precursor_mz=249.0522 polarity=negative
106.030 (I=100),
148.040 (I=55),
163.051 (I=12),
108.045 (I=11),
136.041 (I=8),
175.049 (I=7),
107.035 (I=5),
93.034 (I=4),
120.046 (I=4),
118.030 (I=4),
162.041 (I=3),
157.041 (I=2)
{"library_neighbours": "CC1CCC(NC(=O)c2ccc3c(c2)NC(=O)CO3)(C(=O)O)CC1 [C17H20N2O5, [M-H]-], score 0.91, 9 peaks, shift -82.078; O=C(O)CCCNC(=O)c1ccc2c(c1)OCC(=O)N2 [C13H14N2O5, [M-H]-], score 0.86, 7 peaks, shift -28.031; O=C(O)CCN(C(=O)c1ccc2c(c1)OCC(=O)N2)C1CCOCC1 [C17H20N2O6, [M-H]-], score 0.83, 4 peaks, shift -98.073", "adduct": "[M-H]-", "neutral_mass": "250.0590", "formula": "C11H10N2O5", "rdbe": "8", "smiles": "O=C(O)CNC(=O)c1ccc2c(c1)NC(=O)CO2", "instrument": "Bruker timsTOF Pro 2", "collision_energy": "40 eV", "ccs": "160.7"}
